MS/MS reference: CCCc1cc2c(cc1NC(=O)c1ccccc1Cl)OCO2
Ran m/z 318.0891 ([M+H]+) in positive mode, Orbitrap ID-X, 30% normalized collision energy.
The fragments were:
135.0437:4[C8H7O2+] 138.9941:100[C7H4ClO+] 151.0750:4[C9H11O2+] 163.0750:34[C10H11O2+] 260.0833:9[C15H15ClNO+] 276.0419:44[C14H11ClNO3+] 318.0886:46[C17H17ClNO3+]
